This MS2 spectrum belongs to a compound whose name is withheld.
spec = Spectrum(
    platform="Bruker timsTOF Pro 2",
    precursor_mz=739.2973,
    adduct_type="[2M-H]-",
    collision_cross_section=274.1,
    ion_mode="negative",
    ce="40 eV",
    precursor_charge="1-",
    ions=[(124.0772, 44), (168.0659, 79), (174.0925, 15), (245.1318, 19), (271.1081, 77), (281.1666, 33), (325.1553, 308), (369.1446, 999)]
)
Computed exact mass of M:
370.1529
Proposed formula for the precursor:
C40H43N4O10-
Fragment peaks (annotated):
369.1446 C20H21N2O5-; 325.1553 C19H21N2O3-; 168.0659 C8H10NO3-
Annotation, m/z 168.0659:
C8H10NO3-
Deduce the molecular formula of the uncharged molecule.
C20H22N2O5
Sum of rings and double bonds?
11
Which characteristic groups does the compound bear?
carboxylic acid, amide, lactam, benzene ring, furan
Predicted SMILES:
Cc1ccc(N2CCC(C(=O)N(C)Cc3cc(C(=O)O)c(C)o3)C2=O)cc1
